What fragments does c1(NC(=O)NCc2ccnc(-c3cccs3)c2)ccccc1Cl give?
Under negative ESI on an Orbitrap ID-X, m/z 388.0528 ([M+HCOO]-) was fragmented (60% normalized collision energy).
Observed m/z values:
        MZ     I(rel)
=====================
    44.998          3
    90.034          7
   126.011        100
   160.022          6
